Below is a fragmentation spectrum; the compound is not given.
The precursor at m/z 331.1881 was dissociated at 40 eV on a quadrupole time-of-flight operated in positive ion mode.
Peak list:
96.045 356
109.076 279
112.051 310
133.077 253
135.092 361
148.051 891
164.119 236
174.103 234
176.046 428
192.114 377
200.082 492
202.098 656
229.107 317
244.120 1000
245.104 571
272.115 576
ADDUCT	[M+H]+
NEUTRAL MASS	330.1804
PRECURSOR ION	C16H23N6O2+
FRAGMENTS	272.115 C13H14N5O2+; 244.120 C12H14N5O+; 192.114 C10H14N3O+; 176.046 C8H6N3O2+; 148.051 C7H6N3O+
FORMULA	C16H22N6O2
RDBE	9
GROUPS	lactam; aniline nitrogen; pyrazole; pyrimidine
SMILES	CCOc1cc(NC2CC(=O)N(C)C2c2cnn(C)c2C)ncn1
